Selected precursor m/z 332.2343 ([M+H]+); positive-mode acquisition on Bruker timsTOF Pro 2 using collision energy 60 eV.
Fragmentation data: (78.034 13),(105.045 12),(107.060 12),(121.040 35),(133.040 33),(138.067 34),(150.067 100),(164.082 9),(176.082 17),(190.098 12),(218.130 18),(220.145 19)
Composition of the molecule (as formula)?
C19H29N3O2
Calculate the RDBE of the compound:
7
Q: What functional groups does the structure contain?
amide, aniline nitrogen, pyridine, piperidine
Structure, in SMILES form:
CC1CCCN(c2cc(C(=O)NC3CC(C)OC(C)C3)ccn2)C1
